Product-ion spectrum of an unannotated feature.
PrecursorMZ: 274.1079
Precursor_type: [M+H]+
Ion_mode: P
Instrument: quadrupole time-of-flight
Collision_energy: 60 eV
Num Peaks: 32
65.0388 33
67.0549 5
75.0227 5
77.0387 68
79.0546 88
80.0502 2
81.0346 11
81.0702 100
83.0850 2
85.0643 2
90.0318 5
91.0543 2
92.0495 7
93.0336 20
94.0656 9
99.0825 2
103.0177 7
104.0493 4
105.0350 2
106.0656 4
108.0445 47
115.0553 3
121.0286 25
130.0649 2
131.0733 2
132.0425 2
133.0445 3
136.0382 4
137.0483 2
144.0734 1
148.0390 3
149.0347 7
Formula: C15H15NO4
Groups: carboxylic acid, imide, benzene ring
Smiles: O=C(O)c1ccc(N2C(=O)C3CCCCC3C2=O)cc1
